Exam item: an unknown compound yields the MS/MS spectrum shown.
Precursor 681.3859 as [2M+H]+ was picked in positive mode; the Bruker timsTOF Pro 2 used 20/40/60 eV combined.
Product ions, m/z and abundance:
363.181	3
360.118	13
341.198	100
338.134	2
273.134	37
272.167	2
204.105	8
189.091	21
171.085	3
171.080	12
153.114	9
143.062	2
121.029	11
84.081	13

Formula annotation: C19H24N4O2. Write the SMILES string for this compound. O=C(c1ccccc1OC1CCCC1)N1CCCC(n2cncn2)C1.
